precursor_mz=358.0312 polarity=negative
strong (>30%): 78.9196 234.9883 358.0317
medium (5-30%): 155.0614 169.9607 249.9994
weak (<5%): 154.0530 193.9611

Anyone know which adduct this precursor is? [M-H]-
Suggest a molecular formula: C15H14BrN5O
Give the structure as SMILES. Cc1c(C(=O)Nc2cnn(C)c2)cnn1-c1cccc(Br)c1
Instrument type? Bruker timsTOF Pro 2
Which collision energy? stepped 20/40/60 eV
Collision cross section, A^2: 183.5
